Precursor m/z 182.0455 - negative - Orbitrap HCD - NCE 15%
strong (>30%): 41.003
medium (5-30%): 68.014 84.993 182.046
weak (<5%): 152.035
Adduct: [M-H]-
Formula: C8H9NO4
Fragments: 68.014 C3H2NO-, 41.003 C2HO-
Rdbe: 5
Smiles: CC1(c2nocc2C(=O)O)COC1
Name: 3-(3-methyloxetan-3-yl)-1,2-oxazole-4-carboxylic acid
